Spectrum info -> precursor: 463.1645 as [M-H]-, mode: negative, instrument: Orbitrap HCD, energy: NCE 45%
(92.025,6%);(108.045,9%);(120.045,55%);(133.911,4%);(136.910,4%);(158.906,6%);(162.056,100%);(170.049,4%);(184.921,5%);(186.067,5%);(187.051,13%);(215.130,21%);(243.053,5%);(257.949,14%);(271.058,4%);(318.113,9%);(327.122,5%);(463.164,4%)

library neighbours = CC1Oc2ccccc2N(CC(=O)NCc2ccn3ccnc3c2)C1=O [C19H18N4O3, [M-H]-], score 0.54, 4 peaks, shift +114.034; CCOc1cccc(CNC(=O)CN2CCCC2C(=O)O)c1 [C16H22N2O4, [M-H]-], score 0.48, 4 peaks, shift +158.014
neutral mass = 464.1728
formula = C24H25ClN6O2
fragments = 318.113 C15H17ClN5O-, 186.067 C10H8N3O-, 162.056 C9H8NO2-, 120.045 C7H6NO-, 108.045 C6H6NO-, 92.025 C4H2N3-
smiles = CN1CCN(c2ccc(Nc3ncc(Cl)c(Oc4cccc(NC(=O)C=C)c4)n3)cc2)CC1
